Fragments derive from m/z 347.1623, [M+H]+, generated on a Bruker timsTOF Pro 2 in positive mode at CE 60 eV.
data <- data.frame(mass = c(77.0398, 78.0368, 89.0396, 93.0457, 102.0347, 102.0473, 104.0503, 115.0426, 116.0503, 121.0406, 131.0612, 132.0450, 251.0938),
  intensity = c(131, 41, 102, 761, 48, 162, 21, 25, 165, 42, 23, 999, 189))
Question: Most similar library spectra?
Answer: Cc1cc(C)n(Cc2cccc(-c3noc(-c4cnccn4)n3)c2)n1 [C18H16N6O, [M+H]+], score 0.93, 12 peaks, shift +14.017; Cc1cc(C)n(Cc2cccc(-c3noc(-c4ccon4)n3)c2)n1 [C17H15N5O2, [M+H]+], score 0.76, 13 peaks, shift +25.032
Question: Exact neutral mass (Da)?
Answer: 346.1542
Question: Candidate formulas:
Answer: C15H29ClF2O2S (+1.6 ppm), C19H18N6O (+2.4 ppm), C15H26N2O5S (-3.5 ppm), C24H20F2 (+5.0 ppm); 64 CHNOPSFCl formulas within 10 ppm
Question: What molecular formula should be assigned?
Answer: C19H18N6O
Question: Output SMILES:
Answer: Cc1cnc(-c2nc(-c3cccc(Cn4nc(C)cc4C)c3)no2)cn1
